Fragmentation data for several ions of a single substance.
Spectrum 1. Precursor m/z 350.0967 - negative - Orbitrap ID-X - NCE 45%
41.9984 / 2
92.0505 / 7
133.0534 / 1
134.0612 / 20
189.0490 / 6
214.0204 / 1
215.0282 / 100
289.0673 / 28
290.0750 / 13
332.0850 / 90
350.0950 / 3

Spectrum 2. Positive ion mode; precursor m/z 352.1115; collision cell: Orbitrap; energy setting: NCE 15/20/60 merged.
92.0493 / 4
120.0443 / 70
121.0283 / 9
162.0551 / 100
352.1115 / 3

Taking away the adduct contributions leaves 351.1040 from 350.0967 as [M-H]-; 351.1042 from 352.1115 as [M+H]+.
1. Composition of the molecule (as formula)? C19H17N3O2S
2. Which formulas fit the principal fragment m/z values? from the [M-H]- precursor, 332.0850 C19H14N3OS-; 290.0750 C17H12N3S-; 215.0282 C11H7N2OS-; 134.0612 C8H8NO-; 92.0505 C6H6N-
3. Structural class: Benzene and substituted derivatives / Anilides
4. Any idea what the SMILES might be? CC(=O)Nc1ccc(C(=O)Nc2cc(-c3cccs3)ccc2N)cc1
